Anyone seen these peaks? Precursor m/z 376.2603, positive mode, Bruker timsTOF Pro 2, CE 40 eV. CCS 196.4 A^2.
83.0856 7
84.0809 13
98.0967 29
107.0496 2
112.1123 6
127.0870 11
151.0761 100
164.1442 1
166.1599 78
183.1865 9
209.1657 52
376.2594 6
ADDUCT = [M+H]+
FORMULA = C21H33N3O3
PRECURSOR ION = C21H34N3O3+
SMILES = COc1ccc(CNC(=O)NC2CCN(CC3CCCC3)CC2)cc1OC
